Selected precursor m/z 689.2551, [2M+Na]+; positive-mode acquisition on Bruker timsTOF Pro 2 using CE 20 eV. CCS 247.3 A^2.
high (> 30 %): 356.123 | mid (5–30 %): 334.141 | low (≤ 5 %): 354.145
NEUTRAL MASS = 333.1325
FORMULA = C16H19N3O5
FRAGMENTS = 356.123 C16H19N3NaO5+
